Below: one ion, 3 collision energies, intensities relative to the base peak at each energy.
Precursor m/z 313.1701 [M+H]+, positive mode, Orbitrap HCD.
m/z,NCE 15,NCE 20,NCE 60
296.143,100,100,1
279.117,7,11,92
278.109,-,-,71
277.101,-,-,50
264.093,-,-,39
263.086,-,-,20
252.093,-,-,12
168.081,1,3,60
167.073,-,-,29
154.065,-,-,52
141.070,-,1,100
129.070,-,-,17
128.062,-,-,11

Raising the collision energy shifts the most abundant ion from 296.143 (C22H18N+) to 141.070 (C11H9+).
1. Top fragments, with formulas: 296.143 C22H18N+; 279.117 C22H15+; 278.109 C22H14+; 168.081 C12H10N+; 167.073 C12H9N+; 154.065 C11H8N+; 141.070 C11H9+; 129.070 C10H9+
2. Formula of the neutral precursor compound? C22H20N2
3. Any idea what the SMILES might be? NC(c1cccc2ccccc12)C(N)c1cccc2ccccc12
4. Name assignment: (1R,2R)-1,2-Di(naphthalen-1-yl)ethane-1,2-diamine
